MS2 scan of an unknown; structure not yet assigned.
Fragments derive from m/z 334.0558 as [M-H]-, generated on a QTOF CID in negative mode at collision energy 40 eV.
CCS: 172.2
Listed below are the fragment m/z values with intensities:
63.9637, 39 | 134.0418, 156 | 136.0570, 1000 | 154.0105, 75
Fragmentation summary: 136.0570 C8H7FN-; 134.0418 C8H5FN-; 63.9637 O2S-. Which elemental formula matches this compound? C16H14FNO4S. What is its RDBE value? 10. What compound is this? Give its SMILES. Cc1ccc(S(=O)(=O)N2CCc3ccc(F)cc32)cc1C(=O)O. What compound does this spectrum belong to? 5-[(6-fluoro-2,3-dihydro-1H-indol-1-yl)sulfonyl]-2-methylbenzoic acid.
